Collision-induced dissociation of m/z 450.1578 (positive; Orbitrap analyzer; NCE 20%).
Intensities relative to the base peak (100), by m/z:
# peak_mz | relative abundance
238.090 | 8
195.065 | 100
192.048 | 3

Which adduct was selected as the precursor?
[M+H]+
From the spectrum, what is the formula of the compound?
C22H27NO7S
Fragment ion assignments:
238.090 C12H16NO2S+, 195.065 C10H11O4+, 192.048 C10H10NOS+
SMILES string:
CCOC(=O)c1c(NC(=O)c2cc(OC)c(OC)c(OC)c2)sc2c1CC(C)(C)OC2
